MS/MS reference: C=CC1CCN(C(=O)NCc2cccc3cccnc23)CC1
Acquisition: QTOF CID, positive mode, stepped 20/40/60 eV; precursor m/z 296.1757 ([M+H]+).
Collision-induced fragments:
Mass | RelativeIntensity
112.1131 | 81
115.0552 | 62
116.0515 | 29
141.0583 | 60
142.0660 | 999
185.0719 | 573
296.1774 | 29
